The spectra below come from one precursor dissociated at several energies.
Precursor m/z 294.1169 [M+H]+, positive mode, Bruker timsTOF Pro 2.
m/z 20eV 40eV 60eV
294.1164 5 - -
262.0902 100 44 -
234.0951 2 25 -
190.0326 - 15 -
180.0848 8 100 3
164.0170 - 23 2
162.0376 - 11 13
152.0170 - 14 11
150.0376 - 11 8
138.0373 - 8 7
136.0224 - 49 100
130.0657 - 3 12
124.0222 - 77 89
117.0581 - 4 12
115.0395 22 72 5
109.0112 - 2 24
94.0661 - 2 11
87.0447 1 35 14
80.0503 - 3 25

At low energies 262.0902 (C14H16NO2S+) dominates the spectrum; 136.0224 (C7H6NS+) does so at high energies.
1. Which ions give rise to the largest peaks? 262.0902 C14H16NO2S+; 234.0951 C13H16NOS+; 190.0326 C10H8NOS+; 180.0848 C10H14NS+; 164.0170 C8H6NOS+; 162.0376 C9H8NS+; 152.0170 C7H6NOS+; 150.0376 C8H8NS+
2. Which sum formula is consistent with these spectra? C15H19NO3S
3. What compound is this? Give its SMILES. COC(=O)CCC(=O)N1CC(C)CSc2ccccc21
